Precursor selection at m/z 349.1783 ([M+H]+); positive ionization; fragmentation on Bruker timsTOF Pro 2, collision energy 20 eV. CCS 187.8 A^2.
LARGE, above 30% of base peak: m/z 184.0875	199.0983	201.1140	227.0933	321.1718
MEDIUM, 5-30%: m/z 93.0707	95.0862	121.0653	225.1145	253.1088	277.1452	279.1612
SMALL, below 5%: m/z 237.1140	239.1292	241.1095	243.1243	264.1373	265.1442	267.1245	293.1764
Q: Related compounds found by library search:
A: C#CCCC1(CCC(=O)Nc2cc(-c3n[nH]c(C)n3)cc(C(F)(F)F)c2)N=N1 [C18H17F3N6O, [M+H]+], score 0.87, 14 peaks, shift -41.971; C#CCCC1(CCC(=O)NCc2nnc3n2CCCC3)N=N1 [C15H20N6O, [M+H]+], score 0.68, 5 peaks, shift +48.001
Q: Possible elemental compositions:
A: C19H20N6O (+3.3 ppm), C11H21F5N6O (+3.8 ppm), C14H26FN4O3P (-4.7 ppm), C9H26FN6O5P (+6.9 ppm); 51 CHNOPSFCl formulas within 10 ppm
Q: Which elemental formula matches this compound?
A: C19H20N6O
Q: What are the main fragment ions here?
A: 321.1718 C19H21N4O+, 227.0933 C12H11N4O+, 201.1140 C11H13N4+
Q: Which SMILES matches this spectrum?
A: C#CCCC1(CCC(=O)Nc2cccc(-c3nc(C4CC4)n[nH]3)c2)N=N1
